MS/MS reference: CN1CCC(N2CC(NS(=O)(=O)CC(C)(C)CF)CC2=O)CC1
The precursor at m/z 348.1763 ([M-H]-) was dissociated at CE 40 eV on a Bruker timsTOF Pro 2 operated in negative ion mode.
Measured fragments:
<peaks>
148.044 [100]
91.981 [43]
241.090 [41]
119.017 [11]
101.007 [8]
142.991 [8]
64.970 [4]
168.050 [3]
63.962 [3]
</peaks>
CCS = 189.6
